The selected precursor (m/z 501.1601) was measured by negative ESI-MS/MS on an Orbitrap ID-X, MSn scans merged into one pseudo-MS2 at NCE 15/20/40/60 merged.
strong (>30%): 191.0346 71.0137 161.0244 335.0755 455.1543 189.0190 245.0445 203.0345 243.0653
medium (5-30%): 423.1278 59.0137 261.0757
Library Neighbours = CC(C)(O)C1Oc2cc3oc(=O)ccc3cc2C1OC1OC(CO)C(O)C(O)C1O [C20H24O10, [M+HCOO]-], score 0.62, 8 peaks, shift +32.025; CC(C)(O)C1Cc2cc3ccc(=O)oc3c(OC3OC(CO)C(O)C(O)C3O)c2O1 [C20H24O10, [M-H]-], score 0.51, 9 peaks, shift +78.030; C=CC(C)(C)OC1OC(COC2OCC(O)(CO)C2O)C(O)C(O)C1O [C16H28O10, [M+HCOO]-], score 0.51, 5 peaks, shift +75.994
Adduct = [M+HCOO]-
Neutral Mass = 456.1632
Formula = C21H28O11
Neutral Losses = CH2O2 (formic acid from the adduct) to 455.1543
Class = Lipids and lipid-like molecules > Fatty Acyls > Fatty acyl glycosides
Groups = alcohol, methoxy, glycoside, benzene ring
Smiles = COc1cc2oc(=O)ccc2cc1C(OC1OC(CO)C(O)C(O)C1O)C(O)C(C)(C)O
